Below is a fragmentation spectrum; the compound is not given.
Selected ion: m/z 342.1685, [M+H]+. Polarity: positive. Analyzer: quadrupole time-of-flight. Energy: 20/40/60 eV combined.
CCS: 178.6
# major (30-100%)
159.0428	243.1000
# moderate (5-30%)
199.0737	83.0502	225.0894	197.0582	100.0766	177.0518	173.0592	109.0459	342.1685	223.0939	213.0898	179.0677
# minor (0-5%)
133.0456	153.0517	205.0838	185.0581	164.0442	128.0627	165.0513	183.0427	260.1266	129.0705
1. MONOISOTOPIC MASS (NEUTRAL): 341.1603
2. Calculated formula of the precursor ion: C18H23F3NO2+
3. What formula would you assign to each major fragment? 243.1000 C13H14F3O+, 199.0737 C11H10F3+, 159.0428 C8H6F3+
4. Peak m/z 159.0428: C8H6F3+
5. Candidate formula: C18H22F3NO2
6. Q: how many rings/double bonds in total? 7
7. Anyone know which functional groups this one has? amide, benzene ring, trifluoromethyl
8. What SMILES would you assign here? CC1CC1C(=O)NC(c1cccc(C(F)(F)F)c1)C1CCOCC1
9. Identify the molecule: 2-methyl-N-[(oxan-4-yl)[3-(trifluoromethyl)phenyl]methyl]cyclopropane-1-carboxamide
